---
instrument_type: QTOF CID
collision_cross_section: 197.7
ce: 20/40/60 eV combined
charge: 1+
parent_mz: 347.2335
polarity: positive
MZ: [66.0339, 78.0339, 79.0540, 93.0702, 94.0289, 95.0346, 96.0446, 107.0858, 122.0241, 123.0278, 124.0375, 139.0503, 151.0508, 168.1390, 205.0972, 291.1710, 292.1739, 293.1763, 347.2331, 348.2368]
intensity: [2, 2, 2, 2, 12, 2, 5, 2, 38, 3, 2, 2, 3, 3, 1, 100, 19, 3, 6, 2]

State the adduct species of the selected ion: [M+H]+. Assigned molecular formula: C20H30N2O3. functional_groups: amide, pyridine, piperidine. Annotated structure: CCC(C)Oc1cc(C(=O)N2CCC(C3CCOCC3)CC2)ccn1.
